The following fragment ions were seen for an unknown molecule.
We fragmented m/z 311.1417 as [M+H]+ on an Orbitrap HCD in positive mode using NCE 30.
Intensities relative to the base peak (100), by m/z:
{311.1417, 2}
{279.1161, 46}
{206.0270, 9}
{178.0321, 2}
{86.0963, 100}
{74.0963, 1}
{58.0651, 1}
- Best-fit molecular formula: C15H22N2O3S
- Structure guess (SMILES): C1Cc2sc(NC(=O)CN(CC)CC)c(C(=O)OC)c2C1
